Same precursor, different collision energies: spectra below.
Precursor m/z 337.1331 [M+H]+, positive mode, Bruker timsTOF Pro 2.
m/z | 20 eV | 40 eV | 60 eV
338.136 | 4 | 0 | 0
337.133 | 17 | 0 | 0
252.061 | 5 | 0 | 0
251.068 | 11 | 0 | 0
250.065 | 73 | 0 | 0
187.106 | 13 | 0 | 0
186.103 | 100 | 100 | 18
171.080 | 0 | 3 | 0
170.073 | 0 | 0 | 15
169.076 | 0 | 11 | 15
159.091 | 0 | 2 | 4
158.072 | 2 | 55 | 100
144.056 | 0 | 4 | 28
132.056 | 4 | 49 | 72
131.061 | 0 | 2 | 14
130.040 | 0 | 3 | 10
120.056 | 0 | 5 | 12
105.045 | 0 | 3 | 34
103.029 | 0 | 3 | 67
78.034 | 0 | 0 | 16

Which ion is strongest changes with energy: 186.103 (C11H12N3+) at the low end, 158.072 (C9H8N3+) at the high end.
FORMULA: C15H20N4O3S
SMILES: N#Cc1cccnc1N1CCCC(S(=O)(=O)N2CCOCC2)C1
